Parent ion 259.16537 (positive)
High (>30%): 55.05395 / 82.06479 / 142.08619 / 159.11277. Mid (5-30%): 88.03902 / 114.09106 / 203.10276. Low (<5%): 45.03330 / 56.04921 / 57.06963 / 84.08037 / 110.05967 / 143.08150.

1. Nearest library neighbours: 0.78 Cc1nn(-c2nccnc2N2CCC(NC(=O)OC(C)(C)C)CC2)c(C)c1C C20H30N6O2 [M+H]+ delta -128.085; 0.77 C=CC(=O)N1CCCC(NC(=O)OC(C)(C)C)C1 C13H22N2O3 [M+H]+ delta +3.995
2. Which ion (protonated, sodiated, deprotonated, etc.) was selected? [M+H]+
3. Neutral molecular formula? C12H22N2O4
4. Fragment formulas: 159.11277 C7H15N2O2+, 142.08619 C7H12NO2+, 82.06479 C5H8N+
5. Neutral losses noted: C5H8O2 (a Boc group, as isobutene + CO2) to 159.11277
6. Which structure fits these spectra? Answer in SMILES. COC(=O)C1CC(N)CCN1C(=O)OC(C)(C)C
7. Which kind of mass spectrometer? Orbitrap ID-X
8. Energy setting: NCE 15/20/60 merged
